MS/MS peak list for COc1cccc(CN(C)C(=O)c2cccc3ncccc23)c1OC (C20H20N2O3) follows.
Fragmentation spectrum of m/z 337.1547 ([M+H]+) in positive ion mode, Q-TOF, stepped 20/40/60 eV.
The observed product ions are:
77.039 5; 91.055 12; 102.046 3; 103.054 4; 128.050 4; 129.058 54; 130.065 26; 135.045 25; 136.052 65; 151.076 24; 158.061 68; 166.087 3; 171.056 3; 185.071 5; 187.087 4; 337.156 100
CCS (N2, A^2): 174.1
